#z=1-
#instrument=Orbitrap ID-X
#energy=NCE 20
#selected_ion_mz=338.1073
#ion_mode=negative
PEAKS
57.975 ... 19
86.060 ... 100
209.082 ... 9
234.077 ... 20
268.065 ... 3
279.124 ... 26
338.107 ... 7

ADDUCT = [M-H]-
NEUTRAL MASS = 339.1154
PRECURSOR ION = C17H16N5OS-
FRAGMENTS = 209.082 C12H9N4-; 86.060 C4H8NO-; 57.975 CNS-
FORMULA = C17H17N5OS
RDBE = 12
SMILES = c12ccc(NC(=S)NC(=O)CCC)cc1nn(-c1ccccc1)n2
